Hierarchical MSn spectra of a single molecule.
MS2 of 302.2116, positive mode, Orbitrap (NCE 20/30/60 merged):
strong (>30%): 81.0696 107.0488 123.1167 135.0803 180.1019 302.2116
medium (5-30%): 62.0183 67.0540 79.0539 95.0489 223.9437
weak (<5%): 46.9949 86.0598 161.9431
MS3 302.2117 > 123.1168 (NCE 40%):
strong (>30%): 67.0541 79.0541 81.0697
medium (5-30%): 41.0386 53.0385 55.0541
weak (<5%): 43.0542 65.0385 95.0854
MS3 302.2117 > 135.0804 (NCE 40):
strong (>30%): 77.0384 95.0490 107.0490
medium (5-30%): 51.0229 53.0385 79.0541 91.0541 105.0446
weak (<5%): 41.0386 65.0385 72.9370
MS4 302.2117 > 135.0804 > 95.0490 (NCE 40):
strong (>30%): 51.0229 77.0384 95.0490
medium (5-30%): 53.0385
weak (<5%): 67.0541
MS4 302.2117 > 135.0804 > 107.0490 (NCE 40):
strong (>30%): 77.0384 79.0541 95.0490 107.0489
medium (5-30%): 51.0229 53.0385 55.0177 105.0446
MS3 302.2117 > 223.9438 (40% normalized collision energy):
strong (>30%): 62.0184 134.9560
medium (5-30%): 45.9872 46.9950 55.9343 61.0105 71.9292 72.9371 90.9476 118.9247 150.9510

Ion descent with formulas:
C19H28NO2+ -(C10H13NO2)-> C9H15+
C19H28NO2+ -(C10H17NO)-> C9H11O+ -(C3H4)-> C6H7O+
C19H28NO2+ -(C10H17NO)-> C9H11O+ -(C2H4)-> C7H7O+
{"adduct": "[M+H]+", "formula": "C19H27NO2", "smiles": "CCC(Oc1ccccc1)C(=O)NC(C)C1CC2CCC1C2"}
